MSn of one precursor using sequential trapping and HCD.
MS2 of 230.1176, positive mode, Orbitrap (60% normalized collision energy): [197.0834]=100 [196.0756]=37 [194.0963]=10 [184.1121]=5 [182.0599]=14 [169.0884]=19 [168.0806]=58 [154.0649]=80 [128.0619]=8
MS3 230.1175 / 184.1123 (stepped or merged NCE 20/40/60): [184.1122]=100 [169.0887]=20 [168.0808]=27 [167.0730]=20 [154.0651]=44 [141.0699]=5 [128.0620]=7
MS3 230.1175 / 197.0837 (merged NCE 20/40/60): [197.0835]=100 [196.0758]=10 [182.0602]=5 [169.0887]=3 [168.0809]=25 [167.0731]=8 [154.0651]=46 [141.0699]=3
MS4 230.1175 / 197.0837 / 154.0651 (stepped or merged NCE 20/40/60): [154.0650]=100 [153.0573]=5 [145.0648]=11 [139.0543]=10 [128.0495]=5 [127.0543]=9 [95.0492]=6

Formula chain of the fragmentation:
C14H16NO2+, minus CH2O2 gives C13H14N+
C14H16NO2+, minus CH5O gives C13H11NO+, minus C2H3O gives C11H8N+
{"adduct": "[M+H]+", "formula": "C14H15NO2", "smiles": "Cc1ccc(-n2c(C)ccc2C)c(C(=O)O)c1"}
